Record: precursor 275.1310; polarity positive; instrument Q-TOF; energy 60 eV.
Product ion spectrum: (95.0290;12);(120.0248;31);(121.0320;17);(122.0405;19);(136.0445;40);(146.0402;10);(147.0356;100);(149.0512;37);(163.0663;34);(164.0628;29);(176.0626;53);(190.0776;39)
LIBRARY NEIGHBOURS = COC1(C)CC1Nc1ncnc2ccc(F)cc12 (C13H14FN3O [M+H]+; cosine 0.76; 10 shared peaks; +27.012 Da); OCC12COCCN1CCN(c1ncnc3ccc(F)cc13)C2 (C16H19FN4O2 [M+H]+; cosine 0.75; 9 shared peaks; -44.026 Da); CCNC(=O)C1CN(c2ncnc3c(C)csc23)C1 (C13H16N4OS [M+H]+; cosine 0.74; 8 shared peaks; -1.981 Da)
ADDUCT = [M+H]+
NEUTRAL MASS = 274.1230
CANDIDATE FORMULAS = C16H19ClN2 (+0.2 ppm), C14H15FN4O (+2.7 ppm), C14H23FS2 (+4.4 ppm); 21 CHNOPSFCl formulas within 10 ppm
FORMULA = C14H15FN4O
FRAGMENTS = 190.0776 C10H9FN3+, 176.0626 C9H7FN3+, 147.0356 C8H4FN2+
SMILES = CC1C(=O)NCCCN1c1ncnc2ccc(F)cc12
